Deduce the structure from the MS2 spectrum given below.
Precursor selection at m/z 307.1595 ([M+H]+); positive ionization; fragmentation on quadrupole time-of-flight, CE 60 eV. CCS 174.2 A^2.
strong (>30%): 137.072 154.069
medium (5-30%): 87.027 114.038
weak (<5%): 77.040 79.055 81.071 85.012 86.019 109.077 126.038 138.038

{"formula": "C15H22N4OS", "smiles": "Cc1nc(C(C)(C)NC(=O)c2c(C)nn(C)c2C)sc1C"}
